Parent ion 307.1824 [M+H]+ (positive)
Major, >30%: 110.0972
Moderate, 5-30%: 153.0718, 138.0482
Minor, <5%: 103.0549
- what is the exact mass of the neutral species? 306.1744
- State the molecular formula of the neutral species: C17H23FN2O2
- Peak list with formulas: 153.0718 C9H10FO+; 138.0482 C8H7FO+; 110.0972 C7H12N+
- Propose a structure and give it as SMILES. COc1cc(C(C)NC(=O)C23CCCN2CCC3)ccc1F
- Assigned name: N-[1-(4-fluoro-3-methoxyphenyl)ethyl]-hexahydro-1H-pyrrolizine-7a-carboxamide
- Instrument: Bruker timsTOF Pro 2
- Collision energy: 40 eV
- CCS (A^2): 176.4
